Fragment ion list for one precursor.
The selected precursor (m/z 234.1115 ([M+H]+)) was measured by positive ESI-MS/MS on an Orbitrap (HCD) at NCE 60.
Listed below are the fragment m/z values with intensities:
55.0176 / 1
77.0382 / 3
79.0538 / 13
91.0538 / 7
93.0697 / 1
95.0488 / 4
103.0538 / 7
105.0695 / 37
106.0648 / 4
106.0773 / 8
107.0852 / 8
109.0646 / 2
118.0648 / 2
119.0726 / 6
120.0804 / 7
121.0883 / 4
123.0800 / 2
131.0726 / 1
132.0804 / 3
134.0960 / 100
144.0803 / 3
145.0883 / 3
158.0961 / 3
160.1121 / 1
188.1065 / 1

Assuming [M+H]+, subtracting the adduct gives 234.1115 - 1.0073 = 233.1042 Da for the neutral.
Neutral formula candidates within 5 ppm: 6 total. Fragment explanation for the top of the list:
C7H16N5O2P +0.3 ppm, 96%
C6H12FN7O2 +2.5 ppm, 99%
C11H17F2NS -3.2 ppm, 86%
C13H15NO3 -4.2 ppm, 100%
C13H15NO3 was retained as the molecular formula: -4.2 ppm, RDBE 7, best fragment agreement.
Top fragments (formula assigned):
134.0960 C9H12N+, loss of C4H4O3
120.0804 C8H10N+, loss of C5H6O3
119.0726 C8H9N+, loss of C5H7O3
107.0852 C8H11+, loss of C5H5NO3
106.0773 C8H10+, loss of C5H6NO3
106.0648 C7H8N+, loss of C6H8O3
105.0695 C8H9+, loss of C5H7NO3
103.0538 C8H7+, loss of C5H9NO3
91.0538 C7H7+, loss of C6H9NO3
Product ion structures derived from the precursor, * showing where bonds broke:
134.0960 *CN(*)c1cccc(C)c1C
120.0804 *N(*)c1cccc(C)c1C
119.0726 *N(*)c1cccc(C)c1C
107.0852 *c1cccc(C)c1C
Formula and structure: C13H15NO3; Cc1cccc(N2CC(C(=O)O)CC2=O)c1C
Positional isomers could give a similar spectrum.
